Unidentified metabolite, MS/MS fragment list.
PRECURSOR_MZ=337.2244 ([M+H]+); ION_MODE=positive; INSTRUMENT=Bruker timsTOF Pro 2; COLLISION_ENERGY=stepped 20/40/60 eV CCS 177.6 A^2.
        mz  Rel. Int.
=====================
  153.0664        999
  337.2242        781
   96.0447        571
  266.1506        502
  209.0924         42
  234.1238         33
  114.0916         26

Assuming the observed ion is [M+H]+, M is 337.2244 - 1.0073 = 336.2171 Da.
Tolerance 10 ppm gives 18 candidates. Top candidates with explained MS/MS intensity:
C10H28N10OS +0.9 ppm, 100%
C17H28N4O3 +2.9 ppm, 100%
C15H30F2N4S +3.6 ppm, 54%
C12H29ClN8O +5.5 ppm, 74%
Result: C17H28N4O3 (+2.9 ppm, RDBE 6). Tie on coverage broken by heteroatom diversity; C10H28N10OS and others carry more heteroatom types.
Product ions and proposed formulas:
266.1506 C13H20N3O3+, loss of pyrrolidine (C4H9N)
234.1238 C12H16N3O2+, loss of C5H13NO
209.0924 C10H13N2O3+, loss of C7H16N2
153.0664 C7H9N2O2+, loss of C10H20N2O
96.0447 C5H6NO+, loss of C12H23N3O2
Solution: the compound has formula C17H28N4O3 and SMILES COC1CC(CN2CCCC2)N(Cc2cn(C)c(=O)n(C)c2=O)C1.
